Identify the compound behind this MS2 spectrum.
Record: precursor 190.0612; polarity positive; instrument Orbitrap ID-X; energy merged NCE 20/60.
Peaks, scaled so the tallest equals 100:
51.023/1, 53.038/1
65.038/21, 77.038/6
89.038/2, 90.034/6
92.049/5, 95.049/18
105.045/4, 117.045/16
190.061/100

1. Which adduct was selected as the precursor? [M+H]+
2. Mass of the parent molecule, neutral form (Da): 189.0538
3. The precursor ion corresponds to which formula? C9H8N3O2+
4. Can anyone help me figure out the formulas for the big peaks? 77.038 C6H5+
5. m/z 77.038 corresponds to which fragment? C6H5+
6. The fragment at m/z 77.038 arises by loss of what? C3H3N3O2
7. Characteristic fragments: 77.038 = phenyl
8. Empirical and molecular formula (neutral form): C9H7N3O2
9. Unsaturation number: 8
10. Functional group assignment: carboxylic acid; benzene ring
11. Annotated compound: 1-Phenyl-1H-1,2,4-triazole-3-carboxylic acid
12. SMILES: C(=O)(O)c1ncn(-c2ccccc2)n1
